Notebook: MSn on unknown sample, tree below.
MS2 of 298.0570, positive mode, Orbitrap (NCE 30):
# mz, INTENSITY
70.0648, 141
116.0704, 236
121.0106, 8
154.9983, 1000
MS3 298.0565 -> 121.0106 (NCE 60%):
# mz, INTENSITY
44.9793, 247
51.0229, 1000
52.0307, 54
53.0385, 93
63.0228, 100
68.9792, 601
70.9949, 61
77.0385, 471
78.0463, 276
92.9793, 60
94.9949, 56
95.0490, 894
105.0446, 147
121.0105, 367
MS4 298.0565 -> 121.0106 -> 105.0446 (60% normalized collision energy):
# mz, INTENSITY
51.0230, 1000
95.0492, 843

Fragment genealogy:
C13H16NO3S2+ -(C6H11NO3S)-> C7H5S+
Question: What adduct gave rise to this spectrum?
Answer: [M+H]+
Question: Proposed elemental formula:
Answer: C13H15NO3S2
Question: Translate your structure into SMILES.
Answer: c1csc2c1C(C(=O)N1CCCC1C(=O)O)SCC2
